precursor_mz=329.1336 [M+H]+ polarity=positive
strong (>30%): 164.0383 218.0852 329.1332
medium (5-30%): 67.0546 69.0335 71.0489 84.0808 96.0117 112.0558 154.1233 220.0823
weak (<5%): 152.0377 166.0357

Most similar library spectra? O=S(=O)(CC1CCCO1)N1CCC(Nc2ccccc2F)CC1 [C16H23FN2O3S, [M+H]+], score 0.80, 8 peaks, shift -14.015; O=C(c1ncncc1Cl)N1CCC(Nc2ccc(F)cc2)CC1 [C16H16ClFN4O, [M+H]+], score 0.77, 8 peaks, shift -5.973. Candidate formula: C15H21FN2O3S. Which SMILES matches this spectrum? O=S(=O)(C1CCOC1)N1CCC(Nc2ccccc2F)CC1. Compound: N-(2-fluorophenyl)-1-(oxolane-3-sulfonyl)piperidin-4-amine. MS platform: Bruker timsTOF Pro 2. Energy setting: 20 eV. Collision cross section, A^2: 168.2.
